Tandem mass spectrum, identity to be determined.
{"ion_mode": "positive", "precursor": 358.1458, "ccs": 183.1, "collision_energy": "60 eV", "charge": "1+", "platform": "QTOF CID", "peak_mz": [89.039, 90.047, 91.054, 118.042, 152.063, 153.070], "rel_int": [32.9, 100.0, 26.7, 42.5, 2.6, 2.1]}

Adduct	[M+H]+
Formula	C20H20FNO4
Smiles	O=C(O)C1CCN(C(=O)c2cccc(COc3cccc(F)c3)c2)CC1
Name	1-{3-[(3-fluorophenoxy)methyl]benzoyl}piperidine-4-carboxylic acid
